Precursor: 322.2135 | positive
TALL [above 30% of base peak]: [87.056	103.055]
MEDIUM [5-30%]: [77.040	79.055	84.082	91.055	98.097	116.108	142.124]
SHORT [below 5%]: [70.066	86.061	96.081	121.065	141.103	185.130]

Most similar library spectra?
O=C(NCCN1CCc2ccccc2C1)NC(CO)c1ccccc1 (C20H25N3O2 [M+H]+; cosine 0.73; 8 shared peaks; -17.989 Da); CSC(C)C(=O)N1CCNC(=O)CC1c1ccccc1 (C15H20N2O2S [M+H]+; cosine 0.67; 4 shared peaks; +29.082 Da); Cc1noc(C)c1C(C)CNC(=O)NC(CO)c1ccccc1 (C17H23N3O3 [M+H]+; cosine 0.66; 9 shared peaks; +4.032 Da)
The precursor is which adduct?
[M+H]+
Calc. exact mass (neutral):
321.2052
Elemental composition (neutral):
C17H27N3O3
Product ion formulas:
142.124 C8H16NO+; 116.108 C6H14NO+; 103.055 C8H7+; 91.055 C7H7+; 87.056 C3H7N2O+; 84.082 C5H10N+; 79.055 C6H7+; 77.040 C6H5+
Tentative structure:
CC1(C)CN(CCNC(=O)NC(CO)c2ccccc2)CCO1
MS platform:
Bruker timsTOF Pro 2
Energy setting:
60 eV
Collision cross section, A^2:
178.5
